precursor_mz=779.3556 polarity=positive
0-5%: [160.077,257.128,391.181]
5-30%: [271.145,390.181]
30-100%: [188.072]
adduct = [2M+H]+
formula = C23H23N3O3
smiles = O=C1CCCN1c1cccc(C(=O)N2CCCCC2c2nc3ccccc3o2)c1
instrument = Bruker timsTOF Pro 2
collision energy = 60 eV
ccs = 274.5
